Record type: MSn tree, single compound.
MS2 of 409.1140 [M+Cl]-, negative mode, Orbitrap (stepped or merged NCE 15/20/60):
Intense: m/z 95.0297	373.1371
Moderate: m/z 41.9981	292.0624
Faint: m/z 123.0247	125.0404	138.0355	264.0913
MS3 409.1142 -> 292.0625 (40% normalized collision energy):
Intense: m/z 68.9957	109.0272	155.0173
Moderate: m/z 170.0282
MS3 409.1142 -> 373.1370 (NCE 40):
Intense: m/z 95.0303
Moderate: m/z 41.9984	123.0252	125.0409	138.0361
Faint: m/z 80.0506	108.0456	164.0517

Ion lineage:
C20H20ClF2N2O3- -(ClH)-> C20H19F2N2O3-
Which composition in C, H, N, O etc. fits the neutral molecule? C20H20F2N2O3. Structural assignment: O=C(NOCc1ccc(F)cc1)C1CCCN(C(=O)c2ccc(F)cc2)C1.
